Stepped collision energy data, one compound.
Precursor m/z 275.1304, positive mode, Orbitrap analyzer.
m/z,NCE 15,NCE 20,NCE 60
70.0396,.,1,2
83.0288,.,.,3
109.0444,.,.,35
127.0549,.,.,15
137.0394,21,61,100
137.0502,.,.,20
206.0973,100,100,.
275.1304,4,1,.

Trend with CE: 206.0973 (C12H13FNO+) dominant early, 137.0394 (C8H6FO+) dominant late.
Ionized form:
[M+H]+
Major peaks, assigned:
206.0973 C12H13FNO+, 137.0394 C8H6FO+, 109.0444 C7H6F+
Molecular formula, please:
C14H15FN4O
Tentative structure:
Cc1cc(C(=O)NC2CC(n3cncn3)C2)ccc1F
